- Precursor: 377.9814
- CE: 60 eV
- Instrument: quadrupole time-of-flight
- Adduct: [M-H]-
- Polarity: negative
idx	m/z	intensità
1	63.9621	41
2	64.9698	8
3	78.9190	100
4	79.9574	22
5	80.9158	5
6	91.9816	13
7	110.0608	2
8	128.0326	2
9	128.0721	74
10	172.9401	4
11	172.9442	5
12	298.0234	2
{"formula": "C13H15BrFNO4S", "smiles": "S(=O)(=O)(Cc1ccc(Br)c(F)c1)N1CCCC(C(=O)O)C1"}
